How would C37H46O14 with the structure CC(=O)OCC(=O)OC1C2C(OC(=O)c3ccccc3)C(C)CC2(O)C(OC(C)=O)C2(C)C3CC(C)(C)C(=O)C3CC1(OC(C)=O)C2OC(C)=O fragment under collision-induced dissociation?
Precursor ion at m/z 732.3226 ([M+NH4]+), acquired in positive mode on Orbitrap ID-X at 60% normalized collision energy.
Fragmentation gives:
<pre>
95.049:0.36 = C6H7O+
95.085:0.39 = C7H11+
105.033:1.00 = C7H5O+
155.085:0.31 = C12H11+
169.101:0.27
183.117:0.39
187.112:0.30 = C13H15O+
195.117:0.50
197.132:0.27
207.117:0.34
211.112:0.31
223.112:0.27
</pre>
